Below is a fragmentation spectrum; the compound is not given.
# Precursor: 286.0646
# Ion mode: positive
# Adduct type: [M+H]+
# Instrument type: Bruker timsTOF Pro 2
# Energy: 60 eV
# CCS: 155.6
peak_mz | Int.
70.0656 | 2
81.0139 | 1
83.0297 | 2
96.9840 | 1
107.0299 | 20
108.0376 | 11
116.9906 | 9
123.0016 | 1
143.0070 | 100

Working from [M+H]+: M = 286.0646 - 1.0073 = 285.0573 Da.
Q: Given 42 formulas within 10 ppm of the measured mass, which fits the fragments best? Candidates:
C13H13ClFNO3 +1.8 ppm, 100%
C12H13FNO4P +2.5 ppm, 100%
C11H10ClF2N5 -6.9 ppm, 99%
Tie-break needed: C13H13ClFNO3 = C12H13FNO4P on fragment coverage. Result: C13H13ClFNO3 (+1.8 ppm, RDBE 7).
Fragment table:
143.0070 C7H5ClF+, loss of C6H9NO3
108.0376 C7H5F+, loss of C6H9ClNO3
107.0299 C7H4F+, loss of C6H10ClNO3
These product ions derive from O=C(Cc1c(F)cccc1Cl)NC1(C(=O)O)CCC1, molecular formula C13H13ClFNO3.
